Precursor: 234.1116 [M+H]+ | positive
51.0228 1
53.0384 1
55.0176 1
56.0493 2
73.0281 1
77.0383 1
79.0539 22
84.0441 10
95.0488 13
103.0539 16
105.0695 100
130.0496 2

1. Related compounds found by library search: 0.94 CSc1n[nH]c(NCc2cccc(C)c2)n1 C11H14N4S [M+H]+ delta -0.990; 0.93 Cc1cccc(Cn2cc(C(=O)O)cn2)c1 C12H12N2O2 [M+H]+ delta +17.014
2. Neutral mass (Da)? 233.1052
3. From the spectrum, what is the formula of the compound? C13H15NO3
4. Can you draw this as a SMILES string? CC(c1ccccc1)N1CC(C(=O)O)CC1=O
5. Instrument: Orbitrap ID-X
6. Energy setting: NCE 60%
